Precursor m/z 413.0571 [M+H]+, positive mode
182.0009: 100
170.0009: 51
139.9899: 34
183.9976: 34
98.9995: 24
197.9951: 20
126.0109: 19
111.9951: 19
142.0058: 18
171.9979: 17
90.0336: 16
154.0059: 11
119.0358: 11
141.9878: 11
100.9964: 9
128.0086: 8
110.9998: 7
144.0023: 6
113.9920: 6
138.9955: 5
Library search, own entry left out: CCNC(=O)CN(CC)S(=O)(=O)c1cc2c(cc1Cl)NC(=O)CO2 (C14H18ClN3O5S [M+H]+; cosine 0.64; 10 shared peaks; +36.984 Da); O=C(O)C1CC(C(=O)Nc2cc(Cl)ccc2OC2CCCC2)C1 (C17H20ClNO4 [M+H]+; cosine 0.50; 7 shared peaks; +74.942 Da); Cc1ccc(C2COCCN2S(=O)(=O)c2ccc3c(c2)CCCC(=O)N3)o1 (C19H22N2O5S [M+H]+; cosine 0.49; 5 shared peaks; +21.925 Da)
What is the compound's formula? C17H17ClN2O6S
Groups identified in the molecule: lactam, sulfonamide, benzene ring, morpholine, furan, aryl chloride
Give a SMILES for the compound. Cc1ccc(C2COCCN2S(=O)(=O)c2cc3c(cc2Cl)NC(=O)CO3)o1
Instrument: Bruker timsTOF Pro 2
Collision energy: 60 eV
Collision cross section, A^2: 194.0
